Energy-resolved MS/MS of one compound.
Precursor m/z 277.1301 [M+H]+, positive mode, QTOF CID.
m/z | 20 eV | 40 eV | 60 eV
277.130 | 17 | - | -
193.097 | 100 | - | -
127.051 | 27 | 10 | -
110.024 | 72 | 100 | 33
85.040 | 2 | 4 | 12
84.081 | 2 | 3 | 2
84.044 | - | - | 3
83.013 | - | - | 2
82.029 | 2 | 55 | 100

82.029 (C4H4NO+) becomes the base peak at high energy, while 193.097 (C10H13N2O2+) holds that role at low energy.
{"fragments": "193.097 C10H13N2O2+, 127.051 C5H7N2O2+, 110.024 C5H4NO2+, 85.040 C3H5N2O+, 82.029 C4H4NO+", "formula": "C13H16N4O3", "smiles": "Cc1ncoc1C(=O)NC1CCCC1Oc1cn[nH]c1", "name": "4-methyl-N-[(1S,2R)-2-(1H-pyrazol-4-yloxy)cyclopentyl]-1,3-oxazole-5-carboxamide"}
